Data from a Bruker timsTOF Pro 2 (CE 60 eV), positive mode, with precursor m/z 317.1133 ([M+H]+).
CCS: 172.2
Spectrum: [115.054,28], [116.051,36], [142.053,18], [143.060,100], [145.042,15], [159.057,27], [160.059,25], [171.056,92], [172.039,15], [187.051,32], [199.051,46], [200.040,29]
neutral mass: 316.1059
precursor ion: C16H17N2O5+
fragments: 199.051 C11H7N2O2+, 187.051 C10H7N2O2+, 171.056 C10H7N2O+, 159.057 C9H7N2O+, 143.060 C9H7N2+, 142.053 C9H6N2+, 115.054 C9H7+
formula: C16H16N2O5
smiles: c1cc2c(cc1-c1ccc(=O)n(CC(=O)OC)n1)OCCCO2
name: methyl 2-[3-(3,4-dihydro-2H-1,5-benzodioxepin-7-yl)-6-oxo-1,6-dihydropyridazin-1-yl]acetate
